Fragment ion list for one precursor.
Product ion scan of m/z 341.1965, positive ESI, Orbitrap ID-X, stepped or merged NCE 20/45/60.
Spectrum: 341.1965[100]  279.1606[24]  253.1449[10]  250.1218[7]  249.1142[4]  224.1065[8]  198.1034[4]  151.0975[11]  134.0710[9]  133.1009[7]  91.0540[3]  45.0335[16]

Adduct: [M+H]+
Formula: C19H24N4O2
Smiles: CCc1nn2c(NCCOCCO)cc(C)nc2c1-c1ccccc1
